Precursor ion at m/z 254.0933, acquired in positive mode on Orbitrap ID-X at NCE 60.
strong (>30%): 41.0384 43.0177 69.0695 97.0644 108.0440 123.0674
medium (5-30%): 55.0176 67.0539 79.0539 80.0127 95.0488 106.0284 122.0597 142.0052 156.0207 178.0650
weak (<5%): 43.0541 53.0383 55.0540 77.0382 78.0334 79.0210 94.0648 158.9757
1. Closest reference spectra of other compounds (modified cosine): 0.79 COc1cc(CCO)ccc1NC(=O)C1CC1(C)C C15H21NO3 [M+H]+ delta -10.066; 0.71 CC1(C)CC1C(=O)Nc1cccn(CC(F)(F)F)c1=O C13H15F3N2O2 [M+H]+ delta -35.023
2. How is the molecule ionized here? [M+H]+
3. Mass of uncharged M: 253.0870
4. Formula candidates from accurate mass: C9H14F3N3S (-0.1 ppm), C8H17Cl2N5 (-0.3 ppm), C7H11N9S (+0.8 ppm), C12H16NO3P (-3.0 ppm), C13H16ClNO2 (-3.7 ppm); 8 CHNOPSFCl formulas within 5 ppm
5. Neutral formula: C13H16ClNO2
6. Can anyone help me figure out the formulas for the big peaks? 123.0674 C7H9NO+; 108.0440 C6H6NO+; 97.0644 C6H9O+; 79.0539 C6H7+; 69.0695 C5H9+; 55.0176 C3H3O+; 43.0177 C2H3O+; 41.0384 C3H5+
7. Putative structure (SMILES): COc1ccc(NC(=O)C2CC2(C)C)cc1Cl
